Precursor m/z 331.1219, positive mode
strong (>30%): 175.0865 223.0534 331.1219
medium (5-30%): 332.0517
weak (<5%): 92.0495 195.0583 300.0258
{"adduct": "[M+H]+", "candidate_formulas": "C15H20ClFN2O3 (-0.1 ppm), C16H18N4O2S (-1.3 ppm), C16H15F5N2 (-2.8 ppm), C12H21ClF2N2O4 (-3.5 ppm), C11H22O11 (-4.8 ppm); 30 CHNOPSFCl formulas within 5 ppm", "formula": "C16H18N4O2S", "fragments": "223.0534 C10H11N2O2S+; 175.0865 C10H11N2O+", "smiles": "CCc1cc(=O)n2c(n1)SCC2CC(=O)NCc1ccncc1", "instrument": "Orbitrap ID-X", "collision_energy": "NCE 20"}
